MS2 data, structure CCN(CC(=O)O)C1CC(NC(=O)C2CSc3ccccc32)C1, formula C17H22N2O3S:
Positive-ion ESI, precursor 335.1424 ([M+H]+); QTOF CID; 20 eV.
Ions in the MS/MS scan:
{335.143, 100} "C17H23N2O3S+"; {232.080, 63} "C13H14NOS+"; {135.027, 14} "C8H7S+"; {70.065, 13} "C4H8N+"; {289.137, 10} "C16H21N2OS+"; {156.103, 9} "C8H14NO2+"; {234.075, 3}; {104.071, 3} "C4H10NO2+"
Collision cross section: 186.1
